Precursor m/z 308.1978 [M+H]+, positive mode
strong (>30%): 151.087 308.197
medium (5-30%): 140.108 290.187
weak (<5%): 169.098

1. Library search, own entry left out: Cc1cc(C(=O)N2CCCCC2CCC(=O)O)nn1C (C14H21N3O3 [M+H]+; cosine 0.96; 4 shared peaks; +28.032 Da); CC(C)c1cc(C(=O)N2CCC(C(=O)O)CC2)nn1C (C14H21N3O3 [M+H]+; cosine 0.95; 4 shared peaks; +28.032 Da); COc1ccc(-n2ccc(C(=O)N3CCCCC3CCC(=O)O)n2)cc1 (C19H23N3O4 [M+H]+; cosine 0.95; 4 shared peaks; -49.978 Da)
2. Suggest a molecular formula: C16H25N3O3
3. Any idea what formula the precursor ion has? C16H26N3O3+
4. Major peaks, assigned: 290.187 C16H24N3O2+, 151.087 C8H11N2O+, 140.108 C8H14NO+
5. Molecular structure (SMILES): CC(C)c1cc(C(=O)N2CCCCC2CCC(=O)O)nn1C
6. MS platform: Bruker timsTOF Pro 2
7. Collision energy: 20 eV
8. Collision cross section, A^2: 174.6
